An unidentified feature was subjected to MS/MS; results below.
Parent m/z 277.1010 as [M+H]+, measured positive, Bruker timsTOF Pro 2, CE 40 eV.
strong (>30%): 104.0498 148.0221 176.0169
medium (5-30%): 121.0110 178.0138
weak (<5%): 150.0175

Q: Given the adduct [M+H]+, what is the neutral mass? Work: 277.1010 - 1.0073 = 276.0937 Da.
Neutral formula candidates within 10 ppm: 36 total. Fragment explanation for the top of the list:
C8H15F3N2O5 +1.5 ppm, 78%
C14H16N2O2S +1.7 ppm, 96%
C7H13FN8OS +7.3 ppm, 96%
Equal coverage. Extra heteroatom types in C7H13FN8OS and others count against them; C14H16N2O2S stands (+1.7 ppm, RDBE 8).
How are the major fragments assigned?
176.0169 C9H6NOS+, loss of C5H11NO
148.0221 C8H6NS+, loss of C6H11NO2
We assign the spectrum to N-[(oxolan-2-yl)methyl]-3-(1H-pyrrol-1-yl)thiophene-2-carboxamide, formula C14H16N2O2S, SMILES O=C(NCC1CCCO1)c1sccc1-n1cccc1.
